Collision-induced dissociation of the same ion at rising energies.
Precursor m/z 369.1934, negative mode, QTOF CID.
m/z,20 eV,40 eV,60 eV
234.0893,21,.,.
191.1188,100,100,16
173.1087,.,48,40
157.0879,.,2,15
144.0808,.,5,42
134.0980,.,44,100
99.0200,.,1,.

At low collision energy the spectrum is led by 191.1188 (C11H15N2O-); at high energy, 134.0980 (C9H12N-) takes over.
Q: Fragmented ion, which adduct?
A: [M-H]-
Q: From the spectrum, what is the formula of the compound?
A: C20H26N4O3
Q: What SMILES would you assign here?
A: CCOc1ncccc1CNC(=O)NCC(=O)Nc1c(C)cc(C)cc1C
